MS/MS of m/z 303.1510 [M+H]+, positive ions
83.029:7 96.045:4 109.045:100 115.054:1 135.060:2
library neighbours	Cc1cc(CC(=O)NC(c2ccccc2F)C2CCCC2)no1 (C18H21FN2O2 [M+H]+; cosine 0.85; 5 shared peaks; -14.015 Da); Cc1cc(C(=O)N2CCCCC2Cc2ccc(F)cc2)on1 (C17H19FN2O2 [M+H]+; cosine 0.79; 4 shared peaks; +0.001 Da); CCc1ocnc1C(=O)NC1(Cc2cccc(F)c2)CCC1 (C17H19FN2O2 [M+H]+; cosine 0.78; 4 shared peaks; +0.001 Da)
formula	C17H19FN2O2
name	1-(2-fluorophenyl)-N-[(3-methyl-1,2-oxazol-5-yl)methyl]cyclopentane-1-carboxamide
smiles	Cc1cc(CNC(=O)C2(c3ccccc3F)CCCC2)on1
instrument	Bruker timsTOF Pro 2
collision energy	60 eV
ccs	169.8
